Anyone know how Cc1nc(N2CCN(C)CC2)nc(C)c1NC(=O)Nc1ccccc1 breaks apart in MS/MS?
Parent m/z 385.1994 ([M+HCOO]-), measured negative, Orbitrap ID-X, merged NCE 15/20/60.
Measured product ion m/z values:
Strong (over 30%): 339.193	92.050	220.156. Medium (5 to 30%): 246.135	162.090	44.998.
